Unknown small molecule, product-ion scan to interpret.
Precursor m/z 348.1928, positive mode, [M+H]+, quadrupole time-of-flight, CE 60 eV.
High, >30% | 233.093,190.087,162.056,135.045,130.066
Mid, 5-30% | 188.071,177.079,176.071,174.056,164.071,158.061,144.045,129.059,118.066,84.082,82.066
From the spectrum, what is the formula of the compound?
C18H25N3O4
Structure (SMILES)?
COC(=O)c1cccc(NC2CCN(C(=O)C(C)CC(N)=O)CC2)c1
